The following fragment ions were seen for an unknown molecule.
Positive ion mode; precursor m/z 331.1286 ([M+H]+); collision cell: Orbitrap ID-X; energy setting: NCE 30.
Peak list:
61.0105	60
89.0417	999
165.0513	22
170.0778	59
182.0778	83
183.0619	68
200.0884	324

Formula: C15H20F2N2O2S
Groups: urea; thioether; benzene ring; aryl fluoride
Smiles: CSCC(C)NC(=O)NC1CCOC1c1ccc(F)c(F)c1
